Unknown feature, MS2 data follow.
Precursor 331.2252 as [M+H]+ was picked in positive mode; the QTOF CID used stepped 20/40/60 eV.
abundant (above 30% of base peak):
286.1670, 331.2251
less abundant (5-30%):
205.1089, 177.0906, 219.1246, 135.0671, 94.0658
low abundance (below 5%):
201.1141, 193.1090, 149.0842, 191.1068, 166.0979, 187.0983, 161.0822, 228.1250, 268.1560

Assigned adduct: [M+H]+. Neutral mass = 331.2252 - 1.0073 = 330.2179 Da.
10 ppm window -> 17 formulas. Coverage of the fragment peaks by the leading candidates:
C9H28ClFN10 +2.5 ppm, 60%
C17H26N6O +3.4 ppm, 90%
C17H34N2S2 +4.8 ppm, 74%
Fragment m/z 135.0671 (C6H7N4+) is derivable from C17H26N6O only; C17H34N2S2 lacks the atoms for it.
The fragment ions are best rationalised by C17H26N6O (delta +3.4 ppm, RDBE 8).
Major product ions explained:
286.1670 C15H20N5O+, loss of dimethylamine or ethylamine (C2H7N)
219.1246 C11H15N4O+, loss of C6H12N2
205.1089 C10H13N4O+, loss of C7H14N2
201.1141 C11H13N4+, loss of C6H14N2O
193.1090 C9H13N4O+, loss of C8H14N2
149.0842 C7H9N4+, loss of C10H18N2O
135.0671 C6H7N4+, loss of C11H20N2O
94.0658 C6H8N+, loss of C11H19N5O
Proposed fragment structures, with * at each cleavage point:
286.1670 *CC1CC(O)CN1c1cc(NCCn2cccc2)ncn1
219.1246 *c1cc(N2CC(O)CC2CN(C)C)ncn1
201.1141 *c1cc(N2CC(*)CC2CN(C)C)ncn1
94.0658 *CCn1cccc1
Output: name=(3R,5R)-5-[(dimethylamino)methyl]-1-(6-{[2-(1H-pyrrol-1-yl)ethyl]amino}pyrimidin-4-yl)pyrrolidin-3-ol; formula=C17H26N6O; smiles=CN(C)CC1CC(O)CN1c1cc(NCCn2cccc2)ncn1
